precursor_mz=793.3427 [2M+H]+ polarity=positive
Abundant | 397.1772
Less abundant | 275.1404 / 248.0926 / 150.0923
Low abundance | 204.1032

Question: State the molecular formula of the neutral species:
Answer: C22H24N2O5
Question: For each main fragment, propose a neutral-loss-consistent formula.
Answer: 397.1772 C22H25N2O5+; 248.0926 C13H14NO4+; 150.0923 C9H12NO+
Question: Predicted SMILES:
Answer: COc1ccc(C)cc1N1CC(C(=O)N2CCOc3cc(O)ccc3C2)CC1=O
Question: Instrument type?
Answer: Bruker timsTOF Pro 2
Question: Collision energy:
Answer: 40 eV
Question: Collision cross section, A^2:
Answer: 268.6
